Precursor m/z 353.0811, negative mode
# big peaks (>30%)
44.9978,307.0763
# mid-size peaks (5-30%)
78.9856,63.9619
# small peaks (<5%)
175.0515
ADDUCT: [M+HCOO]-
NEUTRAL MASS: 308.0831
FORMULA: C14H16N2O4S
FRAGMENTS: 307.0763 C14H15N2O4S-; 175.0515 C9H7N2O2-; 78.9856 CH3O2S-; 63.9619 O2S-
GROUPS: amide, sulfone, benzene ring, pyrrolidine
SMILES: o1nc(CC(=O)N2CCC(S(C)(=O)=O)C2)c2ccccc12
INSTRUMENT: Orbitrap ID-X
COLLISION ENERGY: stepped or merged NCE 15/20/60
